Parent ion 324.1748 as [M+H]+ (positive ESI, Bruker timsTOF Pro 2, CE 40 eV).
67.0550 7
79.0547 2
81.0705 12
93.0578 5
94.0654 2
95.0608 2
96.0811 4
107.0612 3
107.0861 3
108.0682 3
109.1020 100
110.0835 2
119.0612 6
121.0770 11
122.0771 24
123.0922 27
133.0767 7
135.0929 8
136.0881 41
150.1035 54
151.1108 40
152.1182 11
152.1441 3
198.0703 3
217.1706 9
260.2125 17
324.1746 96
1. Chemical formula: C16H25N3O2S
2. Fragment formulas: 150.1035 C8H12N3+; 136.0881 C7H10N3+; 109.1020 C8H13+
3. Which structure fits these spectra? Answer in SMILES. Cn1ncc2c1CCCN(S(=O)(=O)CC13CCC(CC1)C3)C2
